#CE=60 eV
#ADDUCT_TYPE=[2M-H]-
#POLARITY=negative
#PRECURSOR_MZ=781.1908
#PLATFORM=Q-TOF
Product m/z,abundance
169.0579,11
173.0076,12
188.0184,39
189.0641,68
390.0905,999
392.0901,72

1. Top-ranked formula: C16H17F4N3O2S
2. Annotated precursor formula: C32H33F8N6O4S2-
3. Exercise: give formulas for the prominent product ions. 390.0905 C16H16F4N3O2S-; 189.0641 C8H8F3N2-; 188.0184 C7H7FNO2S-
4. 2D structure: c1c(S(=O)(=O)NCC2CCc3nc(C(F)(F)F)cn3C2)ccc(C)c1F
